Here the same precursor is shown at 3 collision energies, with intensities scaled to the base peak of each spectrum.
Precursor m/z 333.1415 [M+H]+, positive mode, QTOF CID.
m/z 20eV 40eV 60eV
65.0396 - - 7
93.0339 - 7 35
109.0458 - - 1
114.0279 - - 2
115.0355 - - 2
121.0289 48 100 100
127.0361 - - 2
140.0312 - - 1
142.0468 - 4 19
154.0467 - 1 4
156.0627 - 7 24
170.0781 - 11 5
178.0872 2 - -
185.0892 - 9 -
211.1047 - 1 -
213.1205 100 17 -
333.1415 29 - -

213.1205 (C11H15F2N2+) dominates at low energy and 121.0289 (C7H5O2+) at high energy.
{"fragments": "213.1205 C11H15F2N2+, 170.0781 C9H10F2N+, 156.0627 C8H8F2N+, 142.0468 C7H6F2N+, 121.0289 C7H5O2+, 93.0339 C6H5O+", "formula": "C18H18F2N2O2", "smiles": "O=C(c1ccccc1O)N1CCCN(c2ccc(F)c(F)c2)CC1"}
